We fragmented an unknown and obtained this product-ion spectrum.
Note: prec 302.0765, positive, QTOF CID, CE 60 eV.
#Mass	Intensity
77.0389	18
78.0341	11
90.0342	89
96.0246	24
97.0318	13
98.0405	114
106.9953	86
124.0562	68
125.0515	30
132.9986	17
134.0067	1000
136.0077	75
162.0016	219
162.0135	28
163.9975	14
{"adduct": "[M+H]+", "formula": "C15H12FN3OS", "groups": "amide; benzene ring; pyridine; thiazole; aryl fluoride", "smiles": "CC(NC(=O)c1ccc2ncsc2c1)c1cncc(F)c1"}
